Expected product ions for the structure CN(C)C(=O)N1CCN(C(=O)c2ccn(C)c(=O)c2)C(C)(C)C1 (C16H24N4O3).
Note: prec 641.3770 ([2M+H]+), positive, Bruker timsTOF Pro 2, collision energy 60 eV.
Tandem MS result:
Major at m/z 232.1449 [C13H18N3O+], 136.0402 [C7H6NO2+], 98.0970 [C6H12N+], 179.0826 [C9H11N2O2+], 276.1347 [C14H18N3O3+], 190.0866 [C11H12NO2+].
Moderate at m/z 321.1919 [C16H25N4O3+], 72.0451 [C3H6NO+], 108.0452 [C6H6NO+], 143.1183 [C7H15N2O+].
CCS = 240.4
